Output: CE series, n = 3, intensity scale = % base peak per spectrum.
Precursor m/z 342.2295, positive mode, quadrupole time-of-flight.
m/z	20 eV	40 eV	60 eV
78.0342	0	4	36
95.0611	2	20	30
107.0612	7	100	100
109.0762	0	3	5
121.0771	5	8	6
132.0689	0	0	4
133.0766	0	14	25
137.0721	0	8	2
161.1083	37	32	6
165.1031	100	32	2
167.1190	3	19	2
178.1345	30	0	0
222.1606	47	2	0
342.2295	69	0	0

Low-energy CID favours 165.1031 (C9H13N2O+), whereas high-energy CID favours 107.0612 (C6H7N2+).
Adduct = [M+H]+
Fragments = 222.1606 C12H20N3O+; 178.1345 C10H16N3+; 167.1190 C9H15N2O+; 165.1031 C9H13N2O+; 161.1083 C10H13N2+; 133.0766 C8H9N2+; 107.0612 C6H7N2+; 95.0611 C5H7N2+
Formula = C19H27N5O
Smiles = C1CC(NC2CCCOC2c2cnn(C)c2)CCN1c1ccccn1
Name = N-[(2R,3S)-2-(1-methyl-1H-pyrazol-4-yl)oxan-3-yl]-1-(pyridin-2-yl)piperidin-4-amine
